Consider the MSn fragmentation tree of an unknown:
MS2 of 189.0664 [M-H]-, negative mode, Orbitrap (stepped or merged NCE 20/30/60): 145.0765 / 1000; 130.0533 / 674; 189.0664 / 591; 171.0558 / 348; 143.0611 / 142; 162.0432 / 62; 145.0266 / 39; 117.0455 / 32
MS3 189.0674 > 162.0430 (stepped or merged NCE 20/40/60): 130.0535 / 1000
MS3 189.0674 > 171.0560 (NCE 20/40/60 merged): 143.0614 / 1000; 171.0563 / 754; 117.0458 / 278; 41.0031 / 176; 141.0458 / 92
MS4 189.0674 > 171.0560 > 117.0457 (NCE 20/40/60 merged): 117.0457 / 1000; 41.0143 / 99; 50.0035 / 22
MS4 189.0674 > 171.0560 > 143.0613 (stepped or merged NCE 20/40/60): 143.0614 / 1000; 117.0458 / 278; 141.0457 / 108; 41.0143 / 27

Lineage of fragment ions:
C10H9N2O2- -(C2H3)-> C8H6N2O2-
C10H9N2O2- -(H2O)-> C10H7N2O- -(C3H2O)-> C7H5N2-
C10H9N2O2- -(H2O)-> C10H7N2O- -(CO)-> C9H7N2-
Question: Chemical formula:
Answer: C10H10N2O2
Question: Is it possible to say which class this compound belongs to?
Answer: Organoheterocyclic compounds > Benzimidazoles
Question: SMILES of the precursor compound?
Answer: O=C(O)CCc1nc2ccccc2[nH]1
Question: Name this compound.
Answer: Procodazole
